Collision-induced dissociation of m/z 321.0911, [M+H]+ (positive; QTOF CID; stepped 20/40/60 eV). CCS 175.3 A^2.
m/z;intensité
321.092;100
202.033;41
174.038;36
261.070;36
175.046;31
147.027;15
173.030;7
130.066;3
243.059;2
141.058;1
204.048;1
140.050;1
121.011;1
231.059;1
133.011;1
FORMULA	C15H16N2O4S
SMILES	COC(CNC(=O)c1ccc(-c2cccs2)nc1C)C(=O)O
NAME	2-methoxy-3-{[2-methyl-6-(thiophen-2-yl)pyridin-3-yl]formamido}propanoic acid
